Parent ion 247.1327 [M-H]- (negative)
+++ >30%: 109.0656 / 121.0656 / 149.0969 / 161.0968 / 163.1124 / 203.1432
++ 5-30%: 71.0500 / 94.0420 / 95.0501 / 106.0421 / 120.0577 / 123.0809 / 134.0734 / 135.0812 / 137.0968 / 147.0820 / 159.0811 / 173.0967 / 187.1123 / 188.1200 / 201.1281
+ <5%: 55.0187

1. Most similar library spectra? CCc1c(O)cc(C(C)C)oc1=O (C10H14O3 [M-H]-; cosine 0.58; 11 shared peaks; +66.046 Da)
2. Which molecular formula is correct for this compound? C15H20O3
3. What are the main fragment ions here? 163.1124 C11H15O-; 121.0656 C8H9O-; 109.0656 C7H9O-
4. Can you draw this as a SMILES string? C=C(C(=O)O)C1CCC(C)C2CC(=O)C(C)=C2C1
5. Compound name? Rupestonic acid
6. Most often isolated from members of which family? Asteraceae
7. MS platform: Orbitrap ID-X
8. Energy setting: NCE 60%
